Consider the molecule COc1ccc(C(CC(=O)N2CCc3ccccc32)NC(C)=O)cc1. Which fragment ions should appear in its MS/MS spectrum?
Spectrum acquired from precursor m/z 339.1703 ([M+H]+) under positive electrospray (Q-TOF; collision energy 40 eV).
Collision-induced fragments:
- BIG PEAKS (above 30% of base peak): 118.066 128.050 136.076 146.061
- MID-SIZE PEAKS (5-30%): 121.065 133.065 161.060 172.077 178.086 238.124
- SMALL PEAKS (below 5%): 91.054 120.082
Collision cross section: 185.6
